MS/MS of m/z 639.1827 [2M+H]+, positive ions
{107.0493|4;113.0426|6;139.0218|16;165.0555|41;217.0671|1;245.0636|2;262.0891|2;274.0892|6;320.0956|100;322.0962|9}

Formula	C16H17NO4S
Smiles	Cc1scc(C(=O)NCc2cccc(OCC(=O)O)c2)c1C
Instrument	Bruker timsTOF Pro 2
Collision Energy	20/40/60 eV combined
Ccs	235.4
